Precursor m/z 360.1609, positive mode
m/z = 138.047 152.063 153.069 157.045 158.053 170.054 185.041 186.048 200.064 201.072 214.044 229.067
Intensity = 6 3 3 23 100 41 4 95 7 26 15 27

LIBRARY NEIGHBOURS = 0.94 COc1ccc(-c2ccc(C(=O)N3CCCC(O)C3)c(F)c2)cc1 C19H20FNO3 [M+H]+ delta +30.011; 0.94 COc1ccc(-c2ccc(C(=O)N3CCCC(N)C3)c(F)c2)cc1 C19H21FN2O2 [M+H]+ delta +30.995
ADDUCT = [M+H]+
CANDIDATE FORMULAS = C20H22FNO4 (+0.9 ppm), C11H25N3O10 (-1.0 ppm), C17H27Cl2N3O (+1.4 ppm), C10H24Cl2FN9 (+5.7 ppm); 63 CHNOPSFCl formulas within 10 ppm
FORMULA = C20H22FNO4
GROUPS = amide, methoxy, benzene ring, morpholine, aryl fluoride
SMILES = COCC1CN(C(=O)c2ccc(-c3ccc(OC)cc3)cc2F)CCO1
INSTRUMENT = Bruker timsTOF Pro 2
COLLISION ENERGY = 60 eV
CCS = 188.0
